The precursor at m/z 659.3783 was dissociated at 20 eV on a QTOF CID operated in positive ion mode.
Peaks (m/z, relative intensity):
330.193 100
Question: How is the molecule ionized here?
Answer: [2M+H]+
Question: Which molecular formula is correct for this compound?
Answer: C17H23N5O2
Question: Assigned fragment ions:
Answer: 330.193 C17H24N5O2+
